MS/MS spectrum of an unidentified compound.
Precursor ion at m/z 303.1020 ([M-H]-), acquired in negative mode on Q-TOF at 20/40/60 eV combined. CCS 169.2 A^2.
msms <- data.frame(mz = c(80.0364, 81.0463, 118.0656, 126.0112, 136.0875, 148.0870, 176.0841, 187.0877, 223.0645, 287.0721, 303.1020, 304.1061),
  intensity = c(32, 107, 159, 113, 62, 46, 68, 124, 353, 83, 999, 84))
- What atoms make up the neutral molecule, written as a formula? C15H17ClN4O
- What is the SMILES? n1c[nH]cc1CN(C)C1CCN(c2ccccc2Cl)C1=O
